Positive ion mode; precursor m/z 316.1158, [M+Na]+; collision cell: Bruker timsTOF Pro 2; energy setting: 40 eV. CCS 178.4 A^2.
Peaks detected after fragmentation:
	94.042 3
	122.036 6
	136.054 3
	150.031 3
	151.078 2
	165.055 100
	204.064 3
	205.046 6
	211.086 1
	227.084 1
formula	C15H19NO5
smiles	COc1ccc(C(=O)NC2(C(=O)O)CCCC2)c(OC)c1
name	1-(2,4-dimethoxybenzamido)cyclopentane-1-carboxylic acid
